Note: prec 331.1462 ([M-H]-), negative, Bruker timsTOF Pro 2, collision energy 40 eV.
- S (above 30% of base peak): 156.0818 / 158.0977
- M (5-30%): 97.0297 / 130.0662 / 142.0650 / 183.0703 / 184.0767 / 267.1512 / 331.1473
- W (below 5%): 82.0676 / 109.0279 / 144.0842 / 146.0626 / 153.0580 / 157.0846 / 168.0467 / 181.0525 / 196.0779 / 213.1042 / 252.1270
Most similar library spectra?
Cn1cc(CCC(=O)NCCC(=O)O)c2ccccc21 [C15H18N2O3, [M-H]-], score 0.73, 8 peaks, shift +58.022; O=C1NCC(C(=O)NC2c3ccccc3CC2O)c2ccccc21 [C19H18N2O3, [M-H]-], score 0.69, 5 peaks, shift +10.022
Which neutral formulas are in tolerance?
C18H21FN2O3 (-0.4 ppm), C10H25FN4O5S (+1.5 ppm), C13H27F2O5P (-8.9 ppm); 51 CHNOPSFCl formulas within 10 ppm
Write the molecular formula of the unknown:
C18H21FN2O3
Structure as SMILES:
Cn1cc(CCC(=O)N2CCC(C(F)C(=O)O)C2)c2ccccc21
